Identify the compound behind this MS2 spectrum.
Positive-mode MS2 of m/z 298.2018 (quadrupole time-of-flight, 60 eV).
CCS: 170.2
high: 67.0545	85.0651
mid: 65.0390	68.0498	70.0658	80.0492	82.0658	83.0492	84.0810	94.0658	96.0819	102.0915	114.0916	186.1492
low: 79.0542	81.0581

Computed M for [M+H]+: 298.2018 - 1.0073 = 297.1945
Within 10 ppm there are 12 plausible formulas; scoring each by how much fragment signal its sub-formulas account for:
C16H27NO4 +1.7 ppm, 100%
C14H24FN5O -6.6 ppm, 100%
C9H24FN7O3 +6.9 ppm, 58%
C14H26F3NO2 +10.0 ppm, 57%
Coverage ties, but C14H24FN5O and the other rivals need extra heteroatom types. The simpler C16H27NO4 is right (+1.7 ppm; RDBE 4).
Main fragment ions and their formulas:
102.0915 C5H12NO+, loss of C11H16O3
85.0651 C5H9O+, loss of C11H19NO3
84.0810 C5H10N+, loss of C11H18O4
70.0658 C4H8N+, loss of C12H20O4
67.0545 C5H7+, loss of C11H21NO4
Everything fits N,N-bis[(oxolan-2-yl)methyl]oxane-4-carboxamide, C16H27NO4, SMILES O=C(C1CCOCC1)N(CC1CCCO1)CC1CCCO1.
Spatial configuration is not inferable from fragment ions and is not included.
